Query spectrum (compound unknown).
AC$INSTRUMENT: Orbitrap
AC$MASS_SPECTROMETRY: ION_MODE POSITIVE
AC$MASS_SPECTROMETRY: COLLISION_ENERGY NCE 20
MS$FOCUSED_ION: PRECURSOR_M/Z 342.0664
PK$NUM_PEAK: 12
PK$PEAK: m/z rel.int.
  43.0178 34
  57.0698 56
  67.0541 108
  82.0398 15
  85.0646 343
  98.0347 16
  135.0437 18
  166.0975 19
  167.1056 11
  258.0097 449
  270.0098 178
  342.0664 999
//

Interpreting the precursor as [M+H]+ gives M = 342.0664 - 1.0073, i.e. 341.0591 Da.
For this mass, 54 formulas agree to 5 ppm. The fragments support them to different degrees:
C9H17Cl2N7OS -0.3 ppm, 100%
C11H14ClF2N3O5 +0.3 ppm, 100%
C12H12FN5O4S -0.8 ppm, 100%
C10H14F2N3O6P +0.9 ppm, 100%
C14H16ClN3O3S -2.8 ppm, 100%
Tied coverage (C14H16ClN3O3S / C9H17Cl2N7OS). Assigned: C14H16ClN3O3S | -2.8 ppm | RDBE 8
MS2 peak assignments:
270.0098 C10H9ClN3O2S+, loss of C4H8O
258.0097 C9H9ClN3O2S+, loss of C5H8O
85.0646 C5H9O+, loss of C9H8ClN3O2S
67.0541 C5H7+, loss of C9H10ClN3O3S
57.0698 C4H9+, loss of C10H8ClN3O3S; butyl cation
43.0178 C2H3O+, loss of C12H14ClN3O2S
Substructures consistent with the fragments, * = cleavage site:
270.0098 *C(*)n1cc(NS(=O)(=O)c2cccc(Cl)c2)cn1
258.0097 *n1cc(NS(=O)(=O)c2cccc(Cl)c2)cn1
85.0646 *C1CCOCC1
Assigned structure O=S(=O)(Nc1cnn(C2CCOCC2)c1)c1cccc(Cl)c1; molecular formula C14H16ClN3O3S.
